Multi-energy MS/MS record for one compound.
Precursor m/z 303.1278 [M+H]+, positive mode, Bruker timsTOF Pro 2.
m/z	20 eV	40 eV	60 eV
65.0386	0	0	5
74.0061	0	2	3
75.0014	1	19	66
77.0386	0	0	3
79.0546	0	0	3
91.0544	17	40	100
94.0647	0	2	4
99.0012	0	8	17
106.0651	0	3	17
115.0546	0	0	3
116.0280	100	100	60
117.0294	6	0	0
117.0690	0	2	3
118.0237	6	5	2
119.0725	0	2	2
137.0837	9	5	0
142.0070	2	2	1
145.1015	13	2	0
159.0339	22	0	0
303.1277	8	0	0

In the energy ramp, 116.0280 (C3H6N3S+) starts as the base peak and 91.0544 (C7H7+) ends as it.
Peak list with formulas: 159.0339 C4H7N4OS+, 145.1015 C11H13+, 116.0280 C3H6N3S+, 99.0012 C3H3N2S+, 91.0544 C7H7+. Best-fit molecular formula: C15H18N4OS. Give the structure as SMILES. Cc1nnc(NC(=O)NC(Cc2ccccc2)C2CC2)s1.
